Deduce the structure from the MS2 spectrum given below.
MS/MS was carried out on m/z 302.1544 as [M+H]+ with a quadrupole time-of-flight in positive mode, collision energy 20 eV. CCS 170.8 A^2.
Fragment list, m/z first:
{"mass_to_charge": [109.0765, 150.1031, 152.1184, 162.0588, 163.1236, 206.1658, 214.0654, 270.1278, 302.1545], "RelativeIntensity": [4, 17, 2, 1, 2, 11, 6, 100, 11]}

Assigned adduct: [M+H]+. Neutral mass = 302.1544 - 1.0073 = 301.1471 Da.
29 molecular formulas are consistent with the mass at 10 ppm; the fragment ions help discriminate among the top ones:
C13H23N3O3S +3.7 ppm, 100%
C11H25FNO5P +5.6 ppm, 99%
C15H24ClNO3 +8.8 ppm, 96%
Top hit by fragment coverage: C13H23N3O3S [+3.7 ppm, RDBE 4]
What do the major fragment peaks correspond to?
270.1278 C12H20N3O2S+, loss of methanol (CH4O)
214.0654 C8H12N3O2S+, loss of C5H12O
150.1031 C8H12N3+, loss of C5H12O3S
109.0765 C6H9N2+, loss of C7H15NO3S
Here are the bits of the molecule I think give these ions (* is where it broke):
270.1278 *C(C)(C)CS(=O)(=O)N1CCCc2c(cnn2C)C1
214.0654 *S(=O)(=O)N1CCCc2c(cnn2C)C1
150.1031 *N1CCCc2c(cnn2C)C1
Final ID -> COC(C)(C)CS(=O)(=O)N1CCCc2c(cnn2C)C1 | C13H23N3O3S
